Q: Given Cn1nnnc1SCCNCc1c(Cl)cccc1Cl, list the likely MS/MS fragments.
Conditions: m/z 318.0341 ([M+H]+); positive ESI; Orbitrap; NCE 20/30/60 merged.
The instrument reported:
strong (>30%): 158.9761 233.9904
medium (5-30%): 188.0026 202.0183 318.0338
weak (<5%): 170.9903 190.9481
